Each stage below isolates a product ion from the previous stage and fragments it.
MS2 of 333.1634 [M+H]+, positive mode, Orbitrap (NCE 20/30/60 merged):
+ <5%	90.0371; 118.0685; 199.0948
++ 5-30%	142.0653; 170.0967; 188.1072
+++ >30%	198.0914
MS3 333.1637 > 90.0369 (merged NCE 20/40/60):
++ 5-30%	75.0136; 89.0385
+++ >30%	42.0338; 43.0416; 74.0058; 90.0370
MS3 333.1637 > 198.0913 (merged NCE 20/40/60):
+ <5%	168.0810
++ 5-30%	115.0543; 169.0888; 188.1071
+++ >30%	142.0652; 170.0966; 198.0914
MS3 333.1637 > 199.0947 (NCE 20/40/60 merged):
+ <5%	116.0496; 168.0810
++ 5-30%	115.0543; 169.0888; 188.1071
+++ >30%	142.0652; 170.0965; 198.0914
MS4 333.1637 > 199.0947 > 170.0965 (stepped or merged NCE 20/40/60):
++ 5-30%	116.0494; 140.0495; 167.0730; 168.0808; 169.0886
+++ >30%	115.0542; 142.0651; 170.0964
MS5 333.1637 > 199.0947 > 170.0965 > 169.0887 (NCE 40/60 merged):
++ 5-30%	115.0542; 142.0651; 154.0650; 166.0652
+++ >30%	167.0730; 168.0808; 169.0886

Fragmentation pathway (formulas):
C18H25N2O2S+ -(C15H17NO2)-> C3H8NS+
C18H25N2O2S+ -(C5H13NOS)-> C13H12NO+
Assigned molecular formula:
C18H24N2O2S
Identify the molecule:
EiM08-40300
Which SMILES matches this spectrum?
CSCCC(CO)NC(=O)c1ccc2[nH]c3c(c2c1)CCCC3
